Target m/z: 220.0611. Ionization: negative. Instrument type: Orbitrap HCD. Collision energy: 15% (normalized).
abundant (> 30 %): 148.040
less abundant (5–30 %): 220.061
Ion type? [M-H]-. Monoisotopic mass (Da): 221.0688. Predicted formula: C11H11NO4. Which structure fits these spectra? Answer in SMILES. O=C(O)CCN1C(=O)COc2ccccc21.
